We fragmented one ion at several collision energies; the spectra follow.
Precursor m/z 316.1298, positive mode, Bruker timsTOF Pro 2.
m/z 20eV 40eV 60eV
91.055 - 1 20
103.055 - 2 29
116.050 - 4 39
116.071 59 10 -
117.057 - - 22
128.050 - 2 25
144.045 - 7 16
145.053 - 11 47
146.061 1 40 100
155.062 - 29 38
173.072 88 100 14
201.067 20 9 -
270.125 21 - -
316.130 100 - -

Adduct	[M+H]+
Fragments	270.125 C15H16N3O2+, 201.067 C11H9N2O2+, 173.072 C10H9N2O+, 155.062 C10H7N2+, 144.045 C9H6NO+, 116.071 C5H10NO2+
Formula	C16H17N3O4
Smiles	Cn1nc(CC(=O)N2CCCC2C(=O)O)c2ccccc2c1=O
Name	(2R)-1-[2-(3-methyl-4-oxo-3,4-dihydrophthalazin-1-yl)acetyl]pyrrolidine-2-carboxylic acid
